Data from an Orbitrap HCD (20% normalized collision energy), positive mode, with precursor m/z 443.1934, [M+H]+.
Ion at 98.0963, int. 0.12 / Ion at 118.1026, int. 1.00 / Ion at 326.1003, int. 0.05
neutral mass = 442.1868
candidate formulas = C22H29ClF6 (-0.2 ppm), C25H25F3N2O2 (-1.6 ppm), C18H34O10S (-2.6 ppm); 91 CHNOPSFCl formulas within 5 ppm
formula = C25H25F3N2O2
fragments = 326.1003 C19H14F2NO2+; 118.1026 C6H13FN+; 98.0963 C6H12N+
class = Harmala alkaloids
groups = carboxylic acid, tertiary amine, benzene ring, indole, aryl fluoride
smiles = CC1Cc2c([nH]c3ccccc23)C(c2c(F)cc(C=CC(=O)O)cc2F)N1CC(C)(C)F
